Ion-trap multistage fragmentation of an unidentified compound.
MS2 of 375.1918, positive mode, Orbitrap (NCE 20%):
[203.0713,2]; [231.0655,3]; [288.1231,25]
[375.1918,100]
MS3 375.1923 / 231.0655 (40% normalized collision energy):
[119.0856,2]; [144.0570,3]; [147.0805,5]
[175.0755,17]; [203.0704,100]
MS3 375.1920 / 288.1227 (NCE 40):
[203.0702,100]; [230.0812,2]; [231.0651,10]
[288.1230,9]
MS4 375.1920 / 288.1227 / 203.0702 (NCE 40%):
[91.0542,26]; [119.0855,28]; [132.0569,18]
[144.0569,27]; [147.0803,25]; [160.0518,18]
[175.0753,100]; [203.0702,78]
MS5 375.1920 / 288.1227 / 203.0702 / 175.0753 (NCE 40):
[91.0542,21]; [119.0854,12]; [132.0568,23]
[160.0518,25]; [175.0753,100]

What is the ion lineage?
C20H27N2O5+, minus C7H16N2O gives C13H11O4+
C20H27N2O5+, minus C4H9NO gives C16H18NO4+, minus C4H7NO gives C12H11O3+, minus CO gives C11H11O2+
Precursor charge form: [M+H]+
Suggest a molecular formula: C20H26N2O5
Please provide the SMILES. Cc1c(CC(=O)NCCCN2CCOCC2)c(=O)oc2c(C)c(O)ccc12
